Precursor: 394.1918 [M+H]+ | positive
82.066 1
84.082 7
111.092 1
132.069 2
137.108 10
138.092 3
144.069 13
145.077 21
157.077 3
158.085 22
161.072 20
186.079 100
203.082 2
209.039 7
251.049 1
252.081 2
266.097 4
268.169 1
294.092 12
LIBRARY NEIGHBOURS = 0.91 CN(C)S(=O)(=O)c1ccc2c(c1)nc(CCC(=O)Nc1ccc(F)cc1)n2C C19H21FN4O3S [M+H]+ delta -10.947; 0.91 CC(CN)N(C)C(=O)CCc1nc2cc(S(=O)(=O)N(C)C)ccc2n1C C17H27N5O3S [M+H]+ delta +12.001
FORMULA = C18H27N5O3S
GROUPS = amide; secondary amine; sulfonamide; benzene ring; pyrrolidine; imidazole
SMILES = CN(C)S(=O)(=O)c1ccc2c(c1)nc(CCC(=O)NCC1CCCN1)n2C
INSTRUMENT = Bruker timsTOF Pro 2
COLLISION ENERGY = 60 eV
CCS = 190.7
